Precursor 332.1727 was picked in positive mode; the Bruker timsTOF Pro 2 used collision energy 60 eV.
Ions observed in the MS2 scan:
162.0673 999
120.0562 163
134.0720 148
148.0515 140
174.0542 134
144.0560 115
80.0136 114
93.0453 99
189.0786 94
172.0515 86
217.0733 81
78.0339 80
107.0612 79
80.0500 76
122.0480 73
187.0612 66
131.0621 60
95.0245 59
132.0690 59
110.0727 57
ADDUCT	[M+H]+
FORMULA	C16H21N5O3
SMILES	CCc1c(C(=O)N2CC(C)OC(C)C2)cnn1-c1ccc(=O)[nH]n1
